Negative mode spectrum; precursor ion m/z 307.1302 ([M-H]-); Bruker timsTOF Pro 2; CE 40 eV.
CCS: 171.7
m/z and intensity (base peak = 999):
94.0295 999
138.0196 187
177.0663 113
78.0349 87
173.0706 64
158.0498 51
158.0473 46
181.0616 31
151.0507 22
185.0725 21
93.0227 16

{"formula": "C15H20N2O5", "fragments": "177.0663 C9H9N2O2-, 138.0196 C6H4NO3-, 94.0295 C5H4NO-", "name": "2-{4-[3-(propan-2-yloxy)pyridine-2-carbonyl]morpholin-2-yl}acetic acid", "smiles": "c1ccc(OC(C)C)c(C(=O)N2CCOC(CC(=O)O)C2)n1"}
